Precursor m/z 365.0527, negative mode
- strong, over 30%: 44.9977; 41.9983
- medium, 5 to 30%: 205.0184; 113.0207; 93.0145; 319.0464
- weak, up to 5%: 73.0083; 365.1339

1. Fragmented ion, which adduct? [M+HCOO]-
2. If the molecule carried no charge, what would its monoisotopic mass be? 320.0543
3. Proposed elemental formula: C14H10F2N4OS
4. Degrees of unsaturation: 11
5. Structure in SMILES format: O=C(NCc1cn(-c2ccsc2)nn1)c1c(F)cccc1F
6. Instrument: Orbitrap ID-X, MSn scans merged into one pseudo-MS2
7. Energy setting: stepped or merged NCE 15/20/40/60
